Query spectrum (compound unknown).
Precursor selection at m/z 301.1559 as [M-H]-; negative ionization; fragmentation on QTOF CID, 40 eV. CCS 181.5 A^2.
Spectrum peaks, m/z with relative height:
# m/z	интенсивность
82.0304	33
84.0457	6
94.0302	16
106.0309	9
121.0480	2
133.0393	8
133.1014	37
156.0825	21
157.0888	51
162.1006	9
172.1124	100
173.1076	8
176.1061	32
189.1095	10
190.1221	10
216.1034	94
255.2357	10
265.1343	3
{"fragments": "216.1034 C13H14NO2-; 172.1124 C12H14N-; 133.1014 C10H13-", "formula": "C17H22N2O3", "rdbe": "8", "groups": "amide; alcohol; benzene ring; alkyne", "smiles": "CC(C)(C)c1ccc(C(=O)NCC(=O)NCC#CCO)cc1"}
